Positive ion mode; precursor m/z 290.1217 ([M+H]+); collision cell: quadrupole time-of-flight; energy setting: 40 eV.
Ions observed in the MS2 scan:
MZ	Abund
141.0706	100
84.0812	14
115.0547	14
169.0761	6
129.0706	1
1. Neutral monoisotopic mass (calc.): 289.1136
2. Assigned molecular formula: C16H19NO2S
3. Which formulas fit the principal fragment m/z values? 141.0706 C11H9+, 84.0812 C5H10N+
4. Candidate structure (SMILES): C1CCCCN1S(=O)(=O)c1ccc2cc(C)ccc2c1
5. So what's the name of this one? 1-[(6-methylnaphthalen-2-yl)sulfonyl]piperidine
